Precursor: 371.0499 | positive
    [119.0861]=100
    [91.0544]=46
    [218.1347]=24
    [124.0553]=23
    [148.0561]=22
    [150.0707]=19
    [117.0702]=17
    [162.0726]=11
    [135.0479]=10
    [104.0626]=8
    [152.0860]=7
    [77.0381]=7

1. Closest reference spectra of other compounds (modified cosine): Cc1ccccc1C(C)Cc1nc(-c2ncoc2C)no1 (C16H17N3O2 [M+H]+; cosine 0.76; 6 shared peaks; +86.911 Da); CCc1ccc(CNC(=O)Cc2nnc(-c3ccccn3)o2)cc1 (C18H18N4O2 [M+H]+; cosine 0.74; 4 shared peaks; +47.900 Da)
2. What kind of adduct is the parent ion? [M+Na]+
3. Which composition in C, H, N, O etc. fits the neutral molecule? C16H16N2O3S2
4. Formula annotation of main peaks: 119.0861 C9H11+, 117.0702 C9H9+, 91.0544 C7H7+
5. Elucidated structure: Cc1cc(C)cc(CS(=O)(=O)Cc2noc(-c3ccsc3)n2)c1
6. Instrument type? Bruker timsTOF Pro 2
7. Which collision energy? 60 eV
8. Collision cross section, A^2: 187.4
